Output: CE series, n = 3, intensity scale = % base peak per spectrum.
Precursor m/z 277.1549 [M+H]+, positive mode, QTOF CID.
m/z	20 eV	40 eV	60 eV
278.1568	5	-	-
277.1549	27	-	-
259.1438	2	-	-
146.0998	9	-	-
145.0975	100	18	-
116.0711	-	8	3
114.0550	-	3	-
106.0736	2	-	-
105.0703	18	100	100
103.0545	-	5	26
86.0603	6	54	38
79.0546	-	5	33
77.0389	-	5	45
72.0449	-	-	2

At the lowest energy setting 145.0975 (C6H13N2O2+) is the base peak; at the highest, 105.0703 (C8H9+) is.
fragments: 145.0975 C6H13N2O2+; 105.0703 C8H9+; 103.0545 C8H7+; 86.0603 C4H8NO+; 79.0546 C6H7+; 77.0389 C6H5+
formula: C15H20N2O3
name: N-methyl-4-[2-(3-methylphenyl)acetyl]morpholine-2-carboxamide
smiles: CNC(=O)C1CN(C(=O)Cc2cccc(C)c2)CCO1
